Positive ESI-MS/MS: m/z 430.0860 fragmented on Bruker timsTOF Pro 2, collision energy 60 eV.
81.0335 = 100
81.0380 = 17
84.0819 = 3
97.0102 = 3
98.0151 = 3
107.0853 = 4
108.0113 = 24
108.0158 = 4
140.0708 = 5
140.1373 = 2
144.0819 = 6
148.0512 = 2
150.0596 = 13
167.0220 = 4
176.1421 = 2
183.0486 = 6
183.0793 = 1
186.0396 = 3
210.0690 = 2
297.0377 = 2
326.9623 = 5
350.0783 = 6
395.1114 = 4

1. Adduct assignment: [M+Na]+
2. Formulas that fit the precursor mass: C17H23ClFNO5S (-0.4 ppm), C18H21N3O4S2 (-1.4 ppm), C10H19F6N3O5S (+4.5 ppm), C13H13N9O7 (+7.3 ppm), C18H15F2N3O6 (+9.5 ppm); 186 CHNOPSFCl formulas within 10 ppm
3. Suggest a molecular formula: C18H21N3O4S2
4. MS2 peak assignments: 167.0220 C8H4N2NaO+, 150.0596 C5H12NO2S+, 108.0113 C2H6NO2S+, 81.0335 C5H5O+
5. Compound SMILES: CN(C)S(=O)(=O)CCCSc1nc2ccccc2c(=O)n1Cc1ccco1
6. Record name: 3-({3-[(furan-2-yl)methyl]-4-oxo-3,4-dihydroquinazolin-2-yl}sulfanyl)-N,N-dimethylpropane-1-sulfonamide
